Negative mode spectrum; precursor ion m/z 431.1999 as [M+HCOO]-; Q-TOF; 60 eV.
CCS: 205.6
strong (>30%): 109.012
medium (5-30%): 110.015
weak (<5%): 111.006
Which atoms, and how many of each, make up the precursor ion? C23H31N2O4S-. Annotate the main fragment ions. 109.012 C6H5S-. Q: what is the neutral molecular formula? C22H30N2O2S. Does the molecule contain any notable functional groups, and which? amide, thioether, benzene ring. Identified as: 3-[(adamantan-1-yl)formamido]-N-[2-(phenylsulfanyl)ethyl]propanamide. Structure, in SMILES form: O=C(CCNC(=O)C12CC3CC(CC(C3)C1)C2)NCCSc1ccccc1.
